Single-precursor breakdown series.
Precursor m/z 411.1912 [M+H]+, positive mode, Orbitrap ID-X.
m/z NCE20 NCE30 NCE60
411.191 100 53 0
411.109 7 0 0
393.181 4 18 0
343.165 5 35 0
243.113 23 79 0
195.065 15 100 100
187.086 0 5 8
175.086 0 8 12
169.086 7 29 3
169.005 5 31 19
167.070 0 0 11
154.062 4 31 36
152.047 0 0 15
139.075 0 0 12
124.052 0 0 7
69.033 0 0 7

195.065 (C10H11O4+) becomes the base peak at high energy, while 411.191 (C23H27N2O5+) holds that role at low energy.
formula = C23H26N2O5
smiles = COc1cc(C(=O)Nc2ccc3c(c2)N(C(=O)C2CC2)CCC3)cc(OC)c1OC
